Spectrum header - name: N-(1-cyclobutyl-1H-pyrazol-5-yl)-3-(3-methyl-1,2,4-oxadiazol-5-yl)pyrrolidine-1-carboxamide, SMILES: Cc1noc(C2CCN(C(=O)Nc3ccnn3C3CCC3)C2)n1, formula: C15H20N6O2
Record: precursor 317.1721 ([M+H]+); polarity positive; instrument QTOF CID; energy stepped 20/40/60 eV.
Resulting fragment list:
strong (>30%): 154.098 [C7H12N3O+] 164.083 [C8H10N3O+]
medium (5-30%): 110.035 [C4H4N3O+] 122.035 [C5H4N3O+] 125.071 [C6H9N2O+] 180.077 [C8H10N3O2+]
weak (<5%): 82.041 [C3H4N3+] 98.061 [C5H8NO+] 263.126 [C11H15N6O2+] 317.173 [C15H21N6O2+]
